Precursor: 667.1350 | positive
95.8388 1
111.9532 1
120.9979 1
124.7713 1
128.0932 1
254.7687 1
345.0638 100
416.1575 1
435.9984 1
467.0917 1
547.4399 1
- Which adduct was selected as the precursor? [2M+Na]+
- Anyone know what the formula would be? C13H14N4O4S
- Assigned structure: CNC(=O)CSc1nc2nc(C)cc(C(=O)OC)c2c(=O)[nH]1
- Instrument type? Bruker timsTOF Pro 2
- CE: 20/40/60 eV combined
- CCS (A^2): 226.6
